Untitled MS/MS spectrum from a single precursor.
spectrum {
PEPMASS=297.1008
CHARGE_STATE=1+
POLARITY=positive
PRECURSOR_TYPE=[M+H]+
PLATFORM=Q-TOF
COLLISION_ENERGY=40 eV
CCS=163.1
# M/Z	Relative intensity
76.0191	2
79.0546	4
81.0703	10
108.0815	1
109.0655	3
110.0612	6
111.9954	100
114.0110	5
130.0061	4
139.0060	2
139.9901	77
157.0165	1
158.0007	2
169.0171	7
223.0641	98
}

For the [M+H]+ case the neutral comes to 297.1008 - 1.0073 = 296.0935 Da.
Elemental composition C14H17ClN2O3 (+2.5 ppm, RDBE 7), picked from 42 formulas within 10 ppm.
Annotated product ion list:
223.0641 C11H12ClN2O+, loss of C3H6O2
169.0171 C7H6ClN2O+, loss of C7H12O2
139.9901 C6H3ClNO+, loss of C8H15NO2
111.9954 C5H3ClN+, loss of C9H15NO3
81.0703 C6H9+, loss of C8H9ClN2O3
Interpreted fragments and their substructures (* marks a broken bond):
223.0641 *C1CCCCN1C(=O)c1cc(Cl)ccn1
169.0171 *CN(*)C(=O)c1cc(Cl)ccn1
139.9901 *C(=O)c1cc(Cl)ccn1
111.9954 *c1cc(Cl)ccn1
What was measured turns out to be COC(=O)CC1CCCCN1C(=O)c1cc(Cl)ccn1, i.e. C14H17ClN2O3.
